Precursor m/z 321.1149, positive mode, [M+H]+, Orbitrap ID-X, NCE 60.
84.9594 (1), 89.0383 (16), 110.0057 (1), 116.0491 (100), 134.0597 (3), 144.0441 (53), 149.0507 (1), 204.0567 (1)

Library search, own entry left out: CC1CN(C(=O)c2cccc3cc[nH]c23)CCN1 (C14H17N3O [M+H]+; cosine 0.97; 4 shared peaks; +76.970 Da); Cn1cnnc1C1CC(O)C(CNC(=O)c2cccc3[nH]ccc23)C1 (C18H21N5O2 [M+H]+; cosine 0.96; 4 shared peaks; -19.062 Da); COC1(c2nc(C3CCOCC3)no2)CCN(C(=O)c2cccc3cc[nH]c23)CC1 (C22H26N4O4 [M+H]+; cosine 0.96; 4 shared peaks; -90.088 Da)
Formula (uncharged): C18H13FN4O
Formula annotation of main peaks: 144.0441 C9H6NO+; 116.0491 C8H6N+; 89.0383 C7H5+
What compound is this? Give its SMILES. Cc1c(C#N)cccc1C(=O)Nc1cn[nH]c1-c1ccccc1F
